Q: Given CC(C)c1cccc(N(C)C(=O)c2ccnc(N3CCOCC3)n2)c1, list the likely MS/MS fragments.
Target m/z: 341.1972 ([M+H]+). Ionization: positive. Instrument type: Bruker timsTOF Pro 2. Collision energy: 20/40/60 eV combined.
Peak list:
93.045 -> I=34
94.042 -> I=7
120.056 -> I=12
148.112 -> I=2
164.082 -> I=66
229.134 -> I=10
341.198 -> I=100
CCS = 183.2
